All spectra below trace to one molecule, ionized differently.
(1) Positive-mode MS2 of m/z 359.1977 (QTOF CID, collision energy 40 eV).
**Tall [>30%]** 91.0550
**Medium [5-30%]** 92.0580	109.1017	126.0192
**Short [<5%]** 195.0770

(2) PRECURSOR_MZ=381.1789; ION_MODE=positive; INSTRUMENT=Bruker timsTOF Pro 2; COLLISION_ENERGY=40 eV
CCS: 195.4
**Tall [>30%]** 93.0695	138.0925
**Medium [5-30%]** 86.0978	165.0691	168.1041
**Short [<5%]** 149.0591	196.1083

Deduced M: 358.1904 from 359.1977 as [M+H]+, 358.1897 from 381.1789 as [M+Na]+.
FORMULA	C20H26N2O4
FRAGMENTS	from the [M+H]+ precursor, 195.0770 C9H11N2O3+; 126.0192 C5H4NO3+; 109.1017 C8H13+; 91.0550 C7H7+
SMILES	COc1cc(C(=O)N(Cc2ccccc2)C2CC(C)(C)OC2(C)C)on1
